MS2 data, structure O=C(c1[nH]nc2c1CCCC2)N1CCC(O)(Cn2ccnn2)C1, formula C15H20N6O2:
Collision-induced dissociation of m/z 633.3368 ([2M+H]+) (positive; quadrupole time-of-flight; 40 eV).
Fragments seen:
Peak	质荷比	相对强度 (%)	归属
1	82.0643	12	C5H8N+
2	169.1096	38	C7H13N4O+
3	190.1005	16
4	289.1678	10
5	317.1715	100	C15H21N6O2+
CCS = 240.4
